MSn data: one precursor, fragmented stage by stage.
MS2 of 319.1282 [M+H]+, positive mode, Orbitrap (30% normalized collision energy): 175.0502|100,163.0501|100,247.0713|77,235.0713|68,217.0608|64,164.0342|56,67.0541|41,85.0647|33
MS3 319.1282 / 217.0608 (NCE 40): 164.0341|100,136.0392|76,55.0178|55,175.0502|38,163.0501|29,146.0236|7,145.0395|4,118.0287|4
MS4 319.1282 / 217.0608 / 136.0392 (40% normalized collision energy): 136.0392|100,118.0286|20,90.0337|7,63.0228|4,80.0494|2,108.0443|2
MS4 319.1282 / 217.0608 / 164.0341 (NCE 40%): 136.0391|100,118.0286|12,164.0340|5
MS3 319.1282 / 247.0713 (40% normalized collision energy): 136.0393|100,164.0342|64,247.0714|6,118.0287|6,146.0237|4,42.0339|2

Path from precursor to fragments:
C16H19N2O5+, minus C5H10O2 gives C11H9N2O3+, minus C4H3NO gives C7H6NO2+
C16H19N2O5+, minus C5H10O2 gives C11H9N2O3+, minus C3H3N gives C8H6NO3+
C16H19N2O5+, minus C4H8O gives C12H11N2O4+
Anyone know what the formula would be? C16H18N2O5. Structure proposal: O=C(O)CCN(C(=O)c1nccc2occc12)C1CCOCC1.
